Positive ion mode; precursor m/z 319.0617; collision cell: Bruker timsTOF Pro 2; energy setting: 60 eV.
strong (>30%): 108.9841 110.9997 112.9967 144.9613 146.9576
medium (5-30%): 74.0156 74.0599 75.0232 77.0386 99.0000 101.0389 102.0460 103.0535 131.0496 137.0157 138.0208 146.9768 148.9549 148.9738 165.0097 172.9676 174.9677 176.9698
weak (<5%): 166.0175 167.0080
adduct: [M+H]+
neutral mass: 318.0538
precursor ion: C13H17Cl2N2O3+
fragments: 146.9768 C6H5Cl2+, 144.9613 C6H3Cl2+, 110.9997 C6H4Cl+, 108.9841 C6H2Cl+, 75.0232 C6H3+
diagnostic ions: 77.0386 = phenyl
formula: C13H16Cl2N2O3
rdbe: 6
groups: alcohol, urea, benzene ring, aryl chloride
smiles: c1ccc(OCC(O)CNC(=O)NCC=C)c(Cl)c1Cl
